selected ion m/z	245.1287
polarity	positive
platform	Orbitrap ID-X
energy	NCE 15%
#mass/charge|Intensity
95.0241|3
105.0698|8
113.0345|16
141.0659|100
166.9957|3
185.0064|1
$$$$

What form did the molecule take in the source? [M+H]+. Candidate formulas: C6H18ClFN6O (-0.2 ppm), C14H16N2O2 (+1.0 ppm), C11H17FN2O3 (-3.7 ppm); 7 CHNOPSFCl formulas within 5 ppm. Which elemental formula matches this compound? C14H16N2O2. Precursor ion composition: C14H17N2O2+. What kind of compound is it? Organoheterocyclic compounds > Azoles > Imidazoles. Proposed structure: CCOC(=O)c1cncn1C(C)c1ccccc1. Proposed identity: Etomidate.
